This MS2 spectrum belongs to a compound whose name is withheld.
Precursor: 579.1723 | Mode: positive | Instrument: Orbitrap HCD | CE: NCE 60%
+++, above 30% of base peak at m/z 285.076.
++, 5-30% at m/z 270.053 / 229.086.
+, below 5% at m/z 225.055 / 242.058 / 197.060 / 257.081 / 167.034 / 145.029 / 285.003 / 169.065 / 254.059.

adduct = [M+H]+
formula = C27H30O14
smiles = COc1cc2c(=O)c(-c3ccc(O)cc3)coc2cc1OC1OC(COC2OCC(O)C(O)C2O)C(O)C(O)C1O
name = 6''-O-xylosyl-glycitin
